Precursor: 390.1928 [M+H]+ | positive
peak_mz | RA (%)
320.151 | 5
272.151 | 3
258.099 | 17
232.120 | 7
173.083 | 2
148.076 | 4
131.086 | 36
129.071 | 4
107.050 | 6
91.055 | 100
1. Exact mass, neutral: 389.1852
2. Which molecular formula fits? C22H23N5O2
3. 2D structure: c1(CNC(=O)Cn2cnc(NC(=O)C(c3ccccc3)C3CC3)n2)ccccc1
4. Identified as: N-benzyl-2-[3-(2-cyclopropyl-2-phenylacetamido)-1H-1,2,4-triazol-1-yl]acetamide
5. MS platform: Bruker timsTOF Pro 2
6. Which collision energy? 40 eV
7. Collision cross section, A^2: 208.3
